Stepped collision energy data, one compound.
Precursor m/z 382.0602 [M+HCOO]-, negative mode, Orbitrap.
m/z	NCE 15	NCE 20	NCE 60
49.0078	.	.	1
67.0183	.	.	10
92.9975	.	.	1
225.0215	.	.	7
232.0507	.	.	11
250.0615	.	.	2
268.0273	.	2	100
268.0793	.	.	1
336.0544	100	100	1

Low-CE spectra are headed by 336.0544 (C18H11ClN3O2-); high-CE spectra are headed by 268.0273 (C14H7ClN3O-).
1. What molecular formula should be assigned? C18H12ClN3O2
2. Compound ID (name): N-[3-(1H-benzimidazol-2-yl)-4-chlorophenyl]-2-furamide
3. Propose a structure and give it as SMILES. O=C(Nc1ccc(Cl)c(-c2nc3ccccc3[nH]2)c1)c1ccco1
